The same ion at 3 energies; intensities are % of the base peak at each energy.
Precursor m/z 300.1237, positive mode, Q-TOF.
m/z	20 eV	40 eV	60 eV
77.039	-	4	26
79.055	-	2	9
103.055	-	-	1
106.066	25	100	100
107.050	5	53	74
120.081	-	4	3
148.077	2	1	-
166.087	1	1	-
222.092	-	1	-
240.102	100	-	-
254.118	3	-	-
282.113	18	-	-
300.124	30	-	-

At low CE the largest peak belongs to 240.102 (C15H14NO2+); by high CE, 106.066 (C7H8N+) is largest.
Q: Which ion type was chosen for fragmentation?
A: [M+H]+
Q: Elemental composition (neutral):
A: C17H17NO4
Q: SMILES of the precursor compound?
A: OC(=O)CCc1ccc(NC(=O)Cc2ccc(O)cc2)cc1
